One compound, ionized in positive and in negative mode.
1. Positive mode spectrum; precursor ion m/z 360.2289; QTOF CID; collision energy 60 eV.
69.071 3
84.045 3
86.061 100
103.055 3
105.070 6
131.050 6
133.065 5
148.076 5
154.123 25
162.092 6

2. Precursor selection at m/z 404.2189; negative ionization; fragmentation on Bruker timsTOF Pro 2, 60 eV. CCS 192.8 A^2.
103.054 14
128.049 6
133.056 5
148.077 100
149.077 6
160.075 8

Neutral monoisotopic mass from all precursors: 359.2216 from 360.2289 as [M+H]+; 359.2207 from 404.2189 as [M+HCOO]-.
FORMULA	C20H29N3O3
FRAGMENTS	from the [M+H]+ precursor, 162.092 C10H12NO+, 154.123 C9H16NO+, 131.050 C9H7O+, 105.070 C8H9+, 86.061 C4H8NO+
SMILES	CNC(=O)c1cccc(CCNC(=O)C2COCCN2C2CCCC2)c1
